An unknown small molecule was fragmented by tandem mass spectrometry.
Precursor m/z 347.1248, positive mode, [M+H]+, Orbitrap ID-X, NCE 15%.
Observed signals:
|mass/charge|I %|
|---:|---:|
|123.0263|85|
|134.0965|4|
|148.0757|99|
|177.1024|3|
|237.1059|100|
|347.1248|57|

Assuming [M+H]+, subtracting the adduct gives 347.1248 - 1.0073 = 346.1175 Da for the neutral.
Of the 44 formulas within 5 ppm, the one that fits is C18H22N2OS2 (+0.5 ppm, RDBE 9).
Fragment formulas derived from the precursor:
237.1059 C12H17N2OS+, loss of C6H6S
148.0757 C9H10NO+, loss of C9H13NS2
134.0965 C9H12N+, loss of C9H11NOS2
123.0263 C7H7S+, loss of C11H16N2OS
Solution: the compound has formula C18H22N2OS2 and SMILES CN(C)c1cccc(C(=O)N2CCSC(c3cccs3)CC2)c1.
Isomeric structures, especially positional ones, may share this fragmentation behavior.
